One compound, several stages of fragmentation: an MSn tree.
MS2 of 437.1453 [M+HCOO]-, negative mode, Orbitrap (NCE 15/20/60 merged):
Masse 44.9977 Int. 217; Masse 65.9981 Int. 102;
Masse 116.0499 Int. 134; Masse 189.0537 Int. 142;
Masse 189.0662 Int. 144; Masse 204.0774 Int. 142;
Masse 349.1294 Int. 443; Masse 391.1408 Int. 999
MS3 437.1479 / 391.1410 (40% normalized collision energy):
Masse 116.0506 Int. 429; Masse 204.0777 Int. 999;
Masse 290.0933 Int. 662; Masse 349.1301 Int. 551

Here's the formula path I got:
C22H21N4O6-, minus CH2O2 gives C21H19N4O4-
Empirical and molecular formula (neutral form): C21H20N4O4. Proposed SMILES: c1ccc2c(c1)CC(c1nc(CC(=O)Nc3ccccc3OC)no1)N2C(C)=O.
